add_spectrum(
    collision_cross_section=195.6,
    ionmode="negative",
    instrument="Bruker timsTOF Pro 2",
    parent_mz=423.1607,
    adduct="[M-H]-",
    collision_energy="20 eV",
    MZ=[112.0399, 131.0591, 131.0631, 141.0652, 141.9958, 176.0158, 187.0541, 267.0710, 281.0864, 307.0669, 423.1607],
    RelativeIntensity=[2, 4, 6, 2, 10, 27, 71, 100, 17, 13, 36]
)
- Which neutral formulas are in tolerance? C21H24N6O2S (-0.4 ppm), C20H25F5O4 (+1.6 ppm), C24H20N6O2 (+7.6 ppm); 182 CHNOPSFCl formulas within 10 ppm
- Give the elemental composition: C21H24N6O2S
- Assign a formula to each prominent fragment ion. 307.0669 C16H11N4OS-; 281.0864 C15H13N4S-; 267.0710 C14H11N4S-; 187.0541 C7H11N2O2S-; 141.9958 C5H4NO2S-
- In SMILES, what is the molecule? c1cc(-c2nnc(SCC(=O)NC(C)C(=O)N(C)C)n2-c2ccccc2C)ccn1
